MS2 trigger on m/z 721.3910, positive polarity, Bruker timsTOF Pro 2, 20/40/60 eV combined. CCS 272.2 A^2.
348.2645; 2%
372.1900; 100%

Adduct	[2M+Na]+
Formula	C18H27N3O4
Rdbe	7
